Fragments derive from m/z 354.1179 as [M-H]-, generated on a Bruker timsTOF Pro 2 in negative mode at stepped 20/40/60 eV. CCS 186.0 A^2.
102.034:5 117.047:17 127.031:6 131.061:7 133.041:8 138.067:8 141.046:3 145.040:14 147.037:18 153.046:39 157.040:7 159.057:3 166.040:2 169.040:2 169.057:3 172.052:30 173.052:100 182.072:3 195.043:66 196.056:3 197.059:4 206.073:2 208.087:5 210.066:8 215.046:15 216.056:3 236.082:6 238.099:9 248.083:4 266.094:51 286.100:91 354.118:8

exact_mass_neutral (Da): 355.1256. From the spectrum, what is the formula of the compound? C15H16F3N5O2. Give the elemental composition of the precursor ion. C15H15F3N5O2-. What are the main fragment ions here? 172.052 C9H6N3O-; 147.037 C8H4FN2-; 145.040 C8H5N2O-; 138.067 C6H8N3O-; 133.041 C7H5N2O-. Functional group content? amide; aniline nitrogen; benzene ring; trifluoromethyl. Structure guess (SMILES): n1(C2CCOC2)cc(C(=O)Nc2ccccc2NCC(F)(F)F)nn1.
